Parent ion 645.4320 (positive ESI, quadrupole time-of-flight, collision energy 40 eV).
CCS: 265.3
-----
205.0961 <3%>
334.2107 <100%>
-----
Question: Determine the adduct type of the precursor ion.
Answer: [2M+Na]+
Question: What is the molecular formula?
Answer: C16H29N3O3
Question: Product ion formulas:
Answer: 334.2107 C16H29N3NaO3+; 205.0961 C11H13N2O2+
Question: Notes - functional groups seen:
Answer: amide, urea, pyrrolidine
Question: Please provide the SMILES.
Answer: CCOCC1CCN(C(=O)NC2CCCCC2C(=O)NC)C1
Question: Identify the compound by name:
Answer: 3-(ethoxymethyl)-N-[2-(methylcarbamoyl)cyclohexyl]pyrrolidine-1-carboxamide
